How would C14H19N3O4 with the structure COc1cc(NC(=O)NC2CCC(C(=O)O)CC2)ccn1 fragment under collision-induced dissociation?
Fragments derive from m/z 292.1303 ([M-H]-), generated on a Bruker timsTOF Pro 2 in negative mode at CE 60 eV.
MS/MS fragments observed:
       MZ      Int.
  80.0390         2
  81.0223        15
 107.0247        12
 108.0334       100
 123.0560        17
Ion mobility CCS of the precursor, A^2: 174.3
